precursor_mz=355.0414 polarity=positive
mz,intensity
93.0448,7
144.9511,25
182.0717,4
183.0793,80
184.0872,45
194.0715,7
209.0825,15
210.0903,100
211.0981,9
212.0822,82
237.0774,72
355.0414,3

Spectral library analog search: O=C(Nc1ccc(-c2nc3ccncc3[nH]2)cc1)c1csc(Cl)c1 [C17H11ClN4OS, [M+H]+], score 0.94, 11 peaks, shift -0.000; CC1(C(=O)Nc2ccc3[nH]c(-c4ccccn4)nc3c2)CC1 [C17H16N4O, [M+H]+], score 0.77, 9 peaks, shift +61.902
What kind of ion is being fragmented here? [M+H]+
Formulas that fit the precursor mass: C17H11ClN4OS (-0.2 ppm), C9H6F4N6O5 (+1.5 ppm), C14H6N6O6 (-2.1 ppm), C22H7FO4 (+3.6 ppm); 76 CHNOPSFCl formulas within 5 ppm
Formula: C17H11ClN4OS
Determine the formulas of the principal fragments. 237.0774 C13H9N4O+; 209.0825 C12H9N4+; 144.9511 C5H2ClOS+
Compute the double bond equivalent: 14
What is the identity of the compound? 4-chloro-N-(4-{3H-imidazo[4,5-c]pyridin-2-yl}phenyl)thiophene-2-carboxamide
Canonical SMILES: O=C(Nc1ccc(-c2nc3ccncc3[nH]2)cc1)c1cc(Cl)cs1
Instrument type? Orbitrap ID-X
Collision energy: NCE 60%
